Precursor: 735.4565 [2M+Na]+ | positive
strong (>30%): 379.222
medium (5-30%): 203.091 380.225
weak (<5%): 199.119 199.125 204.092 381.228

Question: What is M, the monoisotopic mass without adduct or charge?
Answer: 356.2325
Question: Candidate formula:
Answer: C19H28N6O
Question: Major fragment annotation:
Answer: 379.222 C19H28N6NaO+; 203.091 C8H12N4NaO+
Question: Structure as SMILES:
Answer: CN(C)CCn1ccc(NC(=O)N2CCCC(Nc3ccccc3)C2)n1
Question: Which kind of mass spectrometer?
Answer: Bruker timsTOF Pro 2
Question: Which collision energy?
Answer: 40 eV
Question: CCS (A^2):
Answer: 263.2
